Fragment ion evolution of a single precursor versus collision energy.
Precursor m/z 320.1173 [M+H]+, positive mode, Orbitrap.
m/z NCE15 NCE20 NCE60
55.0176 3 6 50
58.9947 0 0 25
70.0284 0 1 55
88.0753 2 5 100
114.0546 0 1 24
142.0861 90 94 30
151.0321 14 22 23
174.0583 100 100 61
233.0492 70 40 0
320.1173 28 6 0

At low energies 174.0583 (C7H12NO2S+) dominates the spectrum; 88.0753 (C4H10NO+) does so at high energies.
FRAGMENTS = 233.0492 C10H9N4OS+; 174.0583 C7H12NO2S+; 142.0861 C7H12NO2+; 114.0546 C5H8NO2+; 88.0753 C4H10NO+; 70.0284 C3H4NO+; 58.9947 C2H3S+; 55.0176 C3H3O+
FORMULA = C14H17N5O2S
SMILES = O=C(CCSc1nnnn1-c1ccccc1)N1CCOCC1
